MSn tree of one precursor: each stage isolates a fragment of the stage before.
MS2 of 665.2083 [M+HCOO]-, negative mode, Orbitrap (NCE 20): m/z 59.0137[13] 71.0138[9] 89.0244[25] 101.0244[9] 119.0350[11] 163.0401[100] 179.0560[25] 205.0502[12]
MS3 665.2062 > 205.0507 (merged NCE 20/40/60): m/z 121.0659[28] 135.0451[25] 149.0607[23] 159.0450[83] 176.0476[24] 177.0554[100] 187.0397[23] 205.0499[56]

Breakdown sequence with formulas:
C31H37O16- -(C20H28O12)-> C11H9O4-
Formula	C30H36O14
Smiles	CC1=CC(=O)C2(OC3OC(C)C(O)C(O)C3OC(=O)C=Cc3ccccc3)C=COC(OC3OC(CO)C(O)C(O)C3O)C12
